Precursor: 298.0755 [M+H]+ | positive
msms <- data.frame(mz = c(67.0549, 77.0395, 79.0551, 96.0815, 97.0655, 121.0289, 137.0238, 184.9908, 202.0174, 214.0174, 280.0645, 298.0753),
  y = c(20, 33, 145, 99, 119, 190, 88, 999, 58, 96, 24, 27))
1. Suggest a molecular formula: C13H15NO5S
2. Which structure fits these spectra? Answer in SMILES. O1COc2cc(S(=O)(=O)N3CC4C(CO)C4C3)ccc21
3. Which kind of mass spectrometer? Bruker timsTOF Pro 2
4. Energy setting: 20 eV
5. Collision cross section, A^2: 164.3
